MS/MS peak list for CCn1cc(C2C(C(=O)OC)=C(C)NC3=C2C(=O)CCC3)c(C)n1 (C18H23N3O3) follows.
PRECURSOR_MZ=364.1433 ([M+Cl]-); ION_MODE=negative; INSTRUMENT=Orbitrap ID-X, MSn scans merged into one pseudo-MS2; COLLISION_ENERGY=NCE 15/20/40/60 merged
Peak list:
328.1665	1.00 = C18H22N3O3-
218.0819	0.95 = C12H12NO3-
159.0688	0.54
81.0456	0.44 = C4H5N2-
109.0771	0.38 = C6H9N2-
158.0610	0.23 = C10H8NO-
203.0585	0.18
130.0662	0.09 = C9H8N-
68.0505	0.08 = C4H6N-
160.0767	0.06 = C10H10NO-
80.0380	0.05 = C4H4N2-
364.1431	0.03
296.1402	0.03 = C17H18N3O2-
148.0768	0.03 = C9H10NO-
164.0716	0.03 = C9H10NO2-
40.0191	0.03 = C2H2N-
94.0536	0.02 = C5H6N2-
